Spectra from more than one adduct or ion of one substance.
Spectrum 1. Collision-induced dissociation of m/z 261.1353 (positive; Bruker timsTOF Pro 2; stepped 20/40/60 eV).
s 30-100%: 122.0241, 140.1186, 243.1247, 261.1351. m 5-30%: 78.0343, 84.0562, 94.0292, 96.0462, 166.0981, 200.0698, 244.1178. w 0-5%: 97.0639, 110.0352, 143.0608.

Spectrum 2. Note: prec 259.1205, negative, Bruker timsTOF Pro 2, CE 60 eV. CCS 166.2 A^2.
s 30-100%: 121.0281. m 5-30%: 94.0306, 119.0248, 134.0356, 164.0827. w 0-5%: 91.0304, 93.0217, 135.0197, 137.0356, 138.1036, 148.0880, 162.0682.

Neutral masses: 260.1280 from 261.1353 as [M+H]+; 260.1278 from 259.1205 as [M-H]-.
Formula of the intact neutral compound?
C13H16N4O2
Which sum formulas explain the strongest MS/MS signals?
from the [M+H]+ precursor, 243.1247 C13H15N4O+, 140.1186 C7H14N3+, 122.0241 C6H4NO2+, 96.0462 C5H6NO+, 94.0292 C5H4NO+
Deduced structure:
CCCCc1cc(NC(=O)c2ccc(O)nc2)[nH]n1
